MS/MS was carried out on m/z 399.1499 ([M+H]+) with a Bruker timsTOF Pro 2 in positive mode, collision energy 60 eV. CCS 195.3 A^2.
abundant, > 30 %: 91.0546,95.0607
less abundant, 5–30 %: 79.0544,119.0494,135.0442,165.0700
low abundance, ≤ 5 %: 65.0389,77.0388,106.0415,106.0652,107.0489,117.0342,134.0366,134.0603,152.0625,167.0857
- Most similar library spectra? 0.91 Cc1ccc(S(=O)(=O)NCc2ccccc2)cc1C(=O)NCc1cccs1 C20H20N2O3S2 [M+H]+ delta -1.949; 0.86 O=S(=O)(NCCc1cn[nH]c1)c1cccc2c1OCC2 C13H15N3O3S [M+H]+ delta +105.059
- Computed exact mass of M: 398.1413
- Candidate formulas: C20H22N4O3S (+3.4 ppm), C17H26ClF3N2OS (+5.0 ppm), C15H22F4N4O2S (+6.7 ppm); 146 CHNOPSFCl formulas within 10 ppm
- Formula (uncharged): C20H22N4O3S
- Formula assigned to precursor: C20H23N4O3S+
- Which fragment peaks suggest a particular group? 91.0546 = benzyl/tropylium, 77.0388 = phenyl
- What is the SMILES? Cc1ccc(S(=O)(=O)NCc2ccccc2)cc1C(=O)NC(C)c1ncc[nH]1
